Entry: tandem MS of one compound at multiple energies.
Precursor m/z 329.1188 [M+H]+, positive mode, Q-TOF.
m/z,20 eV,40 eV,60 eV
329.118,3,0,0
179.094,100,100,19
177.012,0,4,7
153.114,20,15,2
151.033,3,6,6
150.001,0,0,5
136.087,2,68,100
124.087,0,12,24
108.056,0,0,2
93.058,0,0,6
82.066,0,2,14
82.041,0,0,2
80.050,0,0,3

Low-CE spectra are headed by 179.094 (C8H11N4O+); high-CE spectra are headed by 136.087 (C7H10N3+).
- MS2 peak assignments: 179.094 C8H11N4O+, 153.114 C7H13N4+, 136.087 C7H10N3+, 124.087 C6H10N3+
- Assigned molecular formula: C15H16N6OS
- Proposed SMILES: O=C(NCc1nnc2n1CCCC2)Nc1nc2ccccc2s1
